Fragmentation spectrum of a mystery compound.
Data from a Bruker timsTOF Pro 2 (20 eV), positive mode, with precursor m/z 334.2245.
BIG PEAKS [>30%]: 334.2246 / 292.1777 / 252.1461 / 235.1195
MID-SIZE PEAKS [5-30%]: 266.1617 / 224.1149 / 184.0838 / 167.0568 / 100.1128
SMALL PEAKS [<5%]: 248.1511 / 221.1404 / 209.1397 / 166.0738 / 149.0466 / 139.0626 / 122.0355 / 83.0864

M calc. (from [M+H]+): 334.2245 - 1.0073 = 333.2172 Da
13 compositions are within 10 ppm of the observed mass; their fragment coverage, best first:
C17H27N5O2 +2.2 ppm, 97%
C17H35NOS2 +3.7 ppm, 89%
C12H28ClN9 +4.8 ppm, 15%
C14H28F5N3 -9.3 ppm, 6%
C15H26F3N5 +9.6 ppm, 6%
m/z 122.0355 fits C17H27N5O2 (as C5H4N3O+) and rules out C17H35NOS2.
Fragment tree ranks C17H27N5O2 first (+2.2 ppm, RDBE 7).
Going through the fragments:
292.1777 C14H22N5O2+, loss of C3H6
266.1617 C12H20N5O2+, loss of C5H8
252.1461 C11H18N5O2+, loss of C6H10
235.1195 C11H15N4O2+, loss of C6H13N
184.0838 C6H10N5O2+, loss of C11H18
167.0568 C6H7N4O2+, loss of C11H21N
100.1128 C6H14N+, loss of C11H14N4O2
Fragment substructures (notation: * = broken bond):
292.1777 *C(CC)NC(=O)Nc1cnn(CC(=O)NC2CCCC2)c1
266.1617 *NC(=O)Cn1cc(NC(=O)NC(CC)CC=C)cn1
252.1461 *NC(=O)Nc1cnn(CC(=O)NC2CCCC2)c1
235.1195 *C(=O)Nc1cnn(CC(=O)NC2CCCC2)c1
Everything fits C=CCC(CC)NC(=O)Nc1cnn(CC(=O)NC2CCCC2)c1, a C17H27N5O2 molecule.
